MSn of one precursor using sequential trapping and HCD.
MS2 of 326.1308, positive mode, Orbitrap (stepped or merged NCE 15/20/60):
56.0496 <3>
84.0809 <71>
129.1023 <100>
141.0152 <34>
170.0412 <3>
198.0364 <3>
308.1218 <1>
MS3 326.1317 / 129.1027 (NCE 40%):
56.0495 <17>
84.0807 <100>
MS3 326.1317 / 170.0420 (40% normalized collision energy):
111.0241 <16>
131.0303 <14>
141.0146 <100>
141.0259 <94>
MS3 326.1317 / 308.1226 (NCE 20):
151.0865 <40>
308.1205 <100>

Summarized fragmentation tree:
C15H18F2N3O3+, minus C9H5F2NO2 gives C6H13N2O+
C15H18F2N3O3+, minus C7H12N2O2 gives C8H6F2NO+
C15H18F2N3O3+, minus H2O gives C15H16F2N3O2+
adduct	[M+H]+
formula	C15H17F2N3O3
smiles	O=C(CNC(=O)c1ccc(F)c(F)c1)NC1CCCCNC1=O
